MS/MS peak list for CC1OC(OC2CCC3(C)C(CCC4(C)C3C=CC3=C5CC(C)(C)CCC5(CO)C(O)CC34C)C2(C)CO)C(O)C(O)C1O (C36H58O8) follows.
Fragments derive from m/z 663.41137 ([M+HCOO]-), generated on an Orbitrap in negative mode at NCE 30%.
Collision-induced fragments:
44.99778 100 CHO2-
59.01338 17 C2H3O2-
71.01364 4 C3H3O2-
85.02896 8 C4H5O2-
89.02402 5 C3H5O3-
101.02389 10 C4H5O3-
145.05017 45 C6H9O4-
617.40533 61 C36H57O8-
